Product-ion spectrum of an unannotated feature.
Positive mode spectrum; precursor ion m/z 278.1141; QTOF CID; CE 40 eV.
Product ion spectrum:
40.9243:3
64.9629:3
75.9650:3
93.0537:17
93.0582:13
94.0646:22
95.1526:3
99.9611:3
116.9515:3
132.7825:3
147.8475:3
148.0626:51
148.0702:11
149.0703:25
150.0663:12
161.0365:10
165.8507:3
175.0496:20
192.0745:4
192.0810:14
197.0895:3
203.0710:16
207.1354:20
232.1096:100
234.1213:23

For [M+H]+ the neutral molecule weighs 278.1141 - 1.0073 = 277.1068.
10 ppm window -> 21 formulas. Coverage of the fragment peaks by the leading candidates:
C8H18F3N3O2S -1.3 ppm, 61%
C13H15N3O4 +2.0 ppm, 82%
C10H16FN3O5 -2.1 ppm, 59%
C11H20NO5P -3.9 ppm, 74%
m/z 234.1213 cannot arise from C11H20NO5P, but from C13H15N3O4 it is readily C12H16N3O2+.
Scoring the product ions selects C13H15N3O4 (mass error +2.0 ppm, RDBE 8).
Formulas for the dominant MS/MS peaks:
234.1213 C12H16N3O2+, loss of carbon dioxide (CO2)
232.1096 C12H14N3O2+, loss of formic acid (or H2O + CO) (CH2O2)
175.0496 C9H7N2O2+, loss of C4H9NO2
150.0663 C7H8N3O+, loss of C6H8O3
149.0703 C8H9N2O+, loss of C5H7NO3
Observed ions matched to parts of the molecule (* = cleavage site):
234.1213 *C(CC)NC(=O)c1ccc2[nH]c(=O)n(C)c2c1
232.1096 *C(CC)NC(=O)c1ccc2[nH]c(=O)n(C)c2c1
175.0496 *C(=O)c1ccc2[nH]c(=O)n(C)c2c1
149.0703 *c1ccc2[nH]c(=O)n(C)c2c1
The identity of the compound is CCC(NC(=O)c1ccc2[nH]c(=O)n(C)c2c1)C(=O)O, formula C13H15N3O4.
